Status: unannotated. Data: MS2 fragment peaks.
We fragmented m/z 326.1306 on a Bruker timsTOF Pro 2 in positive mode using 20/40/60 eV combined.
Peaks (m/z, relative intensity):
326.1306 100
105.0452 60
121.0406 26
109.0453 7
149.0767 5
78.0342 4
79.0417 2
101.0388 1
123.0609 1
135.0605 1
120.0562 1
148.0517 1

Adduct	[M+H]+
Formula	C18H16FN3O2
Smiles	Fc1ccc(C2(c3nc(-c4cccnc4)no3)CCOCC2)cc1
